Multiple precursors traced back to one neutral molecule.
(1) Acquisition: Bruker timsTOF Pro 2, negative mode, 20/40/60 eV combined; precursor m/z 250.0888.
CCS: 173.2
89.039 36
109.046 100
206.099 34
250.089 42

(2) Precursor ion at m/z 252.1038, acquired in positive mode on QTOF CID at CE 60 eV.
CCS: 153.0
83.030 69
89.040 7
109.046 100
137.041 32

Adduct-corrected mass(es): 251.0961 from 250.0888 as [M-H]-, 251.0965 from 252.1038 as [M+H]+.
- Candidate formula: C13H14FNO3
- Top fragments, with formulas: from the [M+H]+ precursor, 137.041 C8H6FO+; 109.046 C7H6F+
- SMILES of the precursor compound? Cc1ccc(C(=O)N2CCC(C(=O)O)C2)c(F)c1
- Compound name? 1-(2-fluoro-4-methylbenzoyl)pyrrolidine-3-carboxylic acid
